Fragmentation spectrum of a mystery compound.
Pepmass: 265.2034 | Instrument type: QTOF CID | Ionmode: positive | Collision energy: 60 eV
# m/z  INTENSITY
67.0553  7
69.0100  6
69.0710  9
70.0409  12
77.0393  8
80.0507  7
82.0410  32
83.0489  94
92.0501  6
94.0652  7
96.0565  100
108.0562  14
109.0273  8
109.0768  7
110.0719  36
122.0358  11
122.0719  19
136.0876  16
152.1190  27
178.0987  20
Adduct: [M+H]+
Formula: C14H24N4O
Smiles: CCC(CC)NC(=O)c1nnc2n1CC(C)(C)CC2
